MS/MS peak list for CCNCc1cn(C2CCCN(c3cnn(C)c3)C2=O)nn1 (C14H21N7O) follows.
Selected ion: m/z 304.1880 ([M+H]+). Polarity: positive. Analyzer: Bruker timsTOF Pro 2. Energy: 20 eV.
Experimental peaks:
m/z 108.081  17; 110.072  9 C5H8N3+; 150.103  100 C8H12N3+; 151.125  6; 178.097  6 C9H12N3O+; 231.125  13; 304.187  7 C14H22N7O+.
